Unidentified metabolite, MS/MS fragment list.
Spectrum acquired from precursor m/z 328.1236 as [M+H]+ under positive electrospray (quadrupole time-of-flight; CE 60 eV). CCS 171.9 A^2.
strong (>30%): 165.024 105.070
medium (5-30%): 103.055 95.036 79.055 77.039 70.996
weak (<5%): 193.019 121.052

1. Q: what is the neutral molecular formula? C16H17N5OS
2. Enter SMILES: CN(CCc1ccccc1)C(=O)Cc1csc(-c2nnc[nH]2)n1
